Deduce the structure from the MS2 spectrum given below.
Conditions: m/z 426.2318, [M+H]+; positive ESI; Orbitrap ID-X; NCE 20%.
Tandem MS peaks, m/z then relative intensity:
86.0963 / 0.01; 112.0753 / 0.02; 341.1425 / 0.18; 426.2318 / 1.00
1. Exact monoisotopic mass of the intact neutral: 425.2249
2. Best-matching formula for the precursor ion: C23H32N5OS+
3. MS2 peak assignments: 341.1425 C18H21N4OS+
4. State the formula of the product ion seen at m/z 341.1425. C18H21N4OS+
5. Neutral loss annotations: C5H11N (piperidine) to 341.1425
6. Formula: C23H31N5OS
7. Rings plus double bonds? 11
8. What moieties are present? amide, tertiary amine, benzene ring, piperidine
9. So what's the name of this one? 1-[3-(PHENYLSULFANYL)PYRAZIN-2-YL]-N-[2-(PIPERIDIN-1-YL)ETHYL]PIPERIDINE-4-CARBOXAMIDE
10. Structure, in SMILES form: c1(Sc2nccnc2N2CCC(C(=O)NCCN3CCCCC3)CC2)ccccc1
